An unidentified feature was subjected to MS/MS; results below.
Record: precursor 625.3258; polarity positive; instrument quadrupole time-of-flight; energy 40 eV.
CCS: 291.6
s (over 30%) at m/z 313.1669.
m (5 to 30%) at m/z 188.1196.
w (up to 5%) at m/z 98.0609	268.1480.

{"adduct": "[2M+H]+", "formula": "C17H20N4O2", "smiles": "Cc1ccc(-n2nc(NC(=O)C3CCCC(=O)N3)cc2C)cc1"}
